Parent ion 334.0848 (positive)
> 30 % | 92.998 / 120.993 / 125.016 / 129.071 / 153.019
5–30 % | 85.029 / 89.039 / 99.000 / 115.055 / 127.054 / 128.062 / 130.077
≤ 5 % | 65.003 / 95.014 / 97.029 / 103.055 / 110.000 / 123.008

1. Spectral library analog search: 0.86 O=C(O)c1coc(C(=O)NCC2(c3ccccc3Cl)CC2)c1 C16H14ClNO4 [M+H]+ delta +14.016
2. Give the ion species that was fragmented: [M+H]+
3. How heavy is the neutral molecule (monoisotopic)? 333.0768
4. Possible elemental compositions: C14H17ClFNO5 (-1.2 ppm), C17H16ClNO4 (+2.2 ppm), C11H22F2NO2PS2 (-6.7 ppm), C18H14F3NS (-7.2 ppm); 78 CHNOPSFCl formulas within 10 ppm
5. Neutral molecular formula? C17H16ClNO4
6. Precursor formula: C17H17ClNO4+
7. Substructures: ester; amide; methoxy; benzene ring; furan; aryl chloride
8. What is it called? methyl 5-{3-[(2-chlorophenyl)methyl]azetidine-1-carbonyl}furan-3-carboxylate
9. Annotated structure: COC(=O)c1coc(C(=O)N2CC(Cc3ccccc3Cl)C2)c1
10. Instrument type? Bruker timsTOF Pro 2
11. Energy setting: 60 eV
12. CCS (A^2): 177.8
